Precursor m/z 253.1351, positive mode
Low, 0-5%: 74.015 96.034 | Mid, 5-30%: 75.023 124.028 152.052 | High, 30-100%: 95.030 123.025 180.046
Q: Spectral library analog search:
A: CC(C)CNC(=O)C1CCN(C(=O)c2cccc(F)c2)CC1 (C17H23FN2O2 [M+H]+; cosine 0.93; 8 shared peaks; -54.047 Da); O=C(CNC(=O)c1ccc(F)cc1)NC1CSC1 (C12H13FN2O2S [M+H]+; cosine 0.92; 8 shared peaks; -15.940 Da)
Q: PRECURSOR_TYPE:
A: [M+H]+
Q: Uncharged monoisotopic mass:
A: 252.1274
Q: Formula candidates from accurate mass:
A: C13H17FN2O2 (+1.7 ppm), C11H22FO3P (-4.9 ppm), C13H20N2OS (-7.2 ppm), C6H14F2N8O (+7.8 ppm); 12 CHNOPSFCl formulas within 10 ppm
Q: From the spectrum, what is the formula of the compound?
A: C13H17FN2O2
Q: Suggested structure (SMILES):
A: CC(C)(C)NC(=O)CNC(=O)c1ccc(F)cc1
Q: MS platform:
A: Bruker timsTOF Pro 2
Q: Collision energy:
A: stepped 20/40/60 eV
Q: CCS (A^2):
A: 160.9
